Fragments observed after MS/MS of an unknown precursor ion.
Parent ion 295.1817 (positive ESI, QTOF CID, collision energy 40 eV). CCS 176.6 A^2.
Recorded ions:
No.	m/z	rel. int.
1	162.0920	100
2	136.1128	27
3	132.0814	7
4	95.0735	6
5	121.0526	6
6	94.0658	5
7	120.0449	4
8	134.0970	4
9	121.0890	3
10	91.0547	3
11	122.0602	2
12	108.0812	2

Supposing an [M+H]+ ion, M works out to 295.1817 - 1.0073 = 294.1744 Da.
Within 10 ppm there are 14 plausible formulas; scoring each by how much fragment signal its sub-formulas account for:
C16H23FN2O2 +0.2 ppm, 100%
C19H22N2O +4.1 ppm, 100%
C16H26N2OS -7.3 ppm, 100%
Result: C19H22N2O (+4.1 ppm, RDBE 10). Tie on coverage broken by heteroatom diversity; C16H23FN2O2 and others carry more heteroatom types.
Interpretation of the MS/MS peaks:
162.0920 C10H12NO+, loss of C9H11N
136.1128 C9H14N+, loss of C10H9NO
134.0970 C9H12N+, loss of C10H11NO
132.0814 C9H10N+, loss of C10H13NO
121.0890 C8H11N+, loss of C11H12NO
121.0526 C7H7NO+, loss of C12H16N
120.0449 C7H6NO+, loss of C12H17N
95.0735 C6H9N+, loss of C13H14NO
94.0658 C6H8N+, loss of C13H15NO
All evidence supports C19H22N2O with the connectivity Cc1cc(C(=O)Nc2ccc3c(c2)CCC3)c(C)n1C1CC1.
